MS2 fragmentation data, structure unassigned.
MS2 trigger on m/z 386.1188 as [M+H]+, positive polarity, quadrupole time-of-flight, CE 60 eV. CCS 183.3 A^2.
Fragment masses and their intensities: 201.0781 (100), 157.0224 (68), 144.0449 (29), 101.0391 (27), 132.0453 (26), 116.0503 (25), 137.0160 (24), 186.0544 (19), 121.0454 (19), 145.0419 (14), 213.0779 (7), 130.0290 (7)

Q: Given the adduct [M+H]+, what is the neutral mass? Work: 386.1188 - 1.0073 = 385.1115 Da.
At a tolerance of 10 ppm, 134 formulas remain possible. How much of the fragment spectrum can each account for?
C15H18F2N5O3P 0.0 ppm, 100%
C16H18ClF2N5O2 -0.5 ppm, 100%
C14H14F3N7O3 +1.3 ppm, 100%
C12H16F5N7S +1.9 ppm, 100%
C19H17ClFN5O +2.5 ppm, 100%
Coverage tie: C19H17ClFN5O and C14H14F3N7O3. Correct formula C19H17ClFN5O, mass error +2.5 ppm, RDBE 13.
So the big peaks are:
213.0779 C11H9N4O+, loss of C8H9ClFN
157.0224 C8H7ClF+, loss of C11H11N5O
121.0454 C8H6F+, loss of C11H12ClN5O
101.0391 C8H5+, loss of C11H13ClFN5O
The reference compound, CC(NCc1nnc2n(C)c(=O)c3ccccc3n12)c1c(F)cccc1Cl, has the formula C19H17ClFN5O.
